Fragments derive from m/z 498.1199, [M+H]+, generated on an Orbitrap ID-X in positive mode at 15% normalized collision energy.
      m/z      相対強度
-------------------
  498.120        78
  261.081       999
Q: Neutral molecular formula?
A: C22H23N7OS3
Q: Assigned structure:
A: CCn1c(SCC(=O)Nc2nnc(SCc3cccc(C)c3)s2)nnc1-c1ccc(N)cc1
